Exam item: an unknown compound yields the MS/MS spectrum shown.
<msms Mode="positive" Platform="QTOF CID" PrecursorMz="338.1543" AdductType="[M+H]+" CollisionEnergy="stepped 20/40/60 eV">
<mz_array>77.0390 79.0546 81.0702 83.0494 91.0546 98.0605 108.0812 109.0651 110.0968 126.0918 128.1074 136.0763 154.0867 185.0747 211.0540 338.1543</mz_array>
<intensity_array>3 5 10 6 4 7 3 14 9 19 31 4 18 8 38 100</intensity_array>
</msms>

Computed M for [M+H]+: 338.1543 - 1.0073 = 337.1470
My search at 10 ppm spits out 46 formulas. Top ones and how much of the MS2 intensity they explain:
C16H23N3O3S +3.0 ppm, 100%
C14H25FNO5P +4.7 ppm, 100%
C10H24N7O2PS +6.1 ppm, 100%
Coverage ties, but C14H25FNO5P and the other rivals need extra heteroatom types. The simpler C16H23N3O3S is right (+3.0 ppm; RDBE 7).
Fragments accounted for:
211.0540 C9H11N2O2S+, loss of C7H13NO
154.0867 C8H12NO2+, loss of C8H12N2OS
128.1074 C7H14NO+, loss of C9H10N2O2S
126.0918 C7H12NO+, loss of C9H12N2O2S
109.0651 C7H9O+, loss of C9H15N3O2S
Substructure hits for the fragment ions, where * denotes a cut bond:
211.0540 *C(=O)Nc1ncc(C2CCOCC2)s1
154.0867 *C(=O)N1CCCC12CCOC2
128.1074 *N1CCCC12CCOC2
126.0918 *N1CCCC12CCOC2
Formula C16H23N3O3S - structure O=C(Nc1ncc(C2CCOCC2)s1)N1CCCC12CCOC2.
